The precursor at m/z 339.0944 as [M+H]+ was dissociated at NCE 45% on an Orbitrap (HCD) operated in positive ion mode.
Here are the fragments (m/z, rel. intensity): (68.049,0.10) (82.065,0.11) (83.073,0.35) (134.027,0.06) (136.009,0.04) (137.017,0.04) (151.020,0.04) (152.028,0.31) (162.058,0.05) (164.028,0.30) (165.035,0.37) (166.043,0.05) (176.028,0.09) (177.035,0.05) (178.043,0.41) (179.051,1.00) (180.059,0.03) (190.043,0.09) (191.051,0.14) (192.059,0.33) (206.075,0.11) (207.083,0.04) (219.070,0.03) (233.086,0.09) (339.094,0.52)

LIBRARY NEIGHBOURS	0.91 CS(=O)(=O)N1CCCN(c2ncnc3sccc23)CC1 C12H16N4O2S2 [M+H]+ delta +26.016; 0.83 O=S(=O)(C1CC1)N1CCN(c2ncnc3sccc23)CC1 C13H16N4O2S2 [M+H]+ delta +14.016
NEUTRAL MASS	338.0871
FORMULA	C14H18N4O2S2
SMILES	O=S(=O)(C1CC1)N1CCCN(c2ncnc3sccc23)CC1
